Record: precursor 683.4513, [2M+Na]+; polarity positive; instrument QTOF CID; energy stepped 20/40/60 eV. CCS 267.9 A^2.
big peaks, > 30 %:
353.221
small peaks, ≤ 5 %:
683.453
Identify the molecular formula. C20H30N2O2
